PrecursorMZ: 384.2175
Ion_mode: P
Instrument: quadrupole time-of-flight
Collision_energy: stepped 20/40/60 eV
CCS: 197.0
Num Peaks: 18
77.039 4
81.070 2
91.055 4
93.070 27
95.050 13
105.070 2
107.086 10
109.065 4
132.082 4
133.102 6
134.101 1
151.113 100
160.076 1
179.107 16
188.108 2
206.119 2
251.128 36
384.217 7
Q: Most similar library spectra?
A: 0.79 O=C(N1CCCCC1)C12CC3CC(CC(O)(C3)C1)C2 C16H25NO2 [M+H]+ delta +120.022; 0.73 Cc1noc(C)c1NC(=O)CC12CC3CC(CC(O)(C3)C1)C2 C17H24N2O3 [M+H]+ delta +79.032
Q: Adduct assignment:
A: [M+H]+
Q: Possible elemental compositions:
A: C23H29NO4 (+1.5 ppm), C20H30FNO5 (-1.5 ppm), C18H35F2NOS2 (-6.8 ppm), C12H29N7O7 (-6.8 ppm); 46 CHNOPSFCl formulas within 10 ppm
Q: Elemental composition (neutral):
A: C23H29NO4
Q: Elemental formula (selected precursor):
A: C23H30NO4+
Q: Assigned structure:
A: CC(OC(=O)C12CC3CC(CC(O)(C3)C1)C2)C(=O)N1CCCc2ccccc21
